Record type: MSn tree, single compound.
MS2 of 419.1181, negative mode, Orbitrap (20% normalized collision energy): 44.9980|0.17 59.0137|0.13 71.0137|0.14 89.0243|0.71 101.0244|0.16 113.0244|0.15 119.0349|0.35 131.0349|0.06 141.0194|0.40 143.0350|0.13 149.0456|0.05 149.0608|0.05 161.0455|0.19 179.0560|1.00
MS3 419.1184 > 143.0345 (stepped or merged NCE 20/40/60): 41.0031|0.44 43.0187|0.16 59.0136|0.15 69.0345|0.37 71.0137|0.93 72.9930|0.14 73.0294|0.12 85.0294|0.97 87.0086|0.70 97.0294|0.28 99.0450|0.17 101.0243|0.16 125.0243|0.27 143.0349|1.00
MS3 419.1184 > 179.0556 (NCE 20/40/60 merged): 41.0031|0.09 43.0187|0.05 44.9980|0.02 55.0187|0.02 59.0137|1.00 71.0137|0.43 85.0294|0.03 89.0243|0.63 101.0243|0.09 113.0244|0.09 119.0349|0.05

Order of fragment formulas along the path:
C17H23O12- -(C11H16O8)-> C6H7O4-
C17H23O12- -(C11H12O6)-> C6H11O6-
So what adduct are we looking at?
[M+HCOO]-
Deduce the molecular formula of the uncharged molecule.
C16H22O10
Class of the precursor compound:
Organic oxygen compounds > Organooxygen compounds > Carbohydrates and carbohydrate conjugates
Any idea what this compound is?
Swertiamarin
What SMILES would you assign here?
C=CC1C(OC2OC(CO)C(O)C(O)C2O)OC=C2C(=O)OCCC21O
